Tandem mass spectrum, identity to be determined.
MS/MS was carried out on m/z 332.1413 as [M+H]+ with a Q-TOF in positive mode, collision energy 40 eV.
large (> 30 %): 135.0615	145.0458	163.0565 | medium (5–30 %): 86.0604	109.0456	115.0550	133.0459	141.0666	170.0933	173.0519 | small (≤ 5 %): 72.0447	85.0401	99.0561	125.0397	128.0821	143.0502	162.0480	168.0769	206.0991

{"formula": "C17H18FN3O3", "groups": "amide, benzene ring, morpholine, aryl fluoride", "smiles": "n1nc(C2CN(C(=O)C3CC3c3ccccc3F)CCO2)oc1C"}
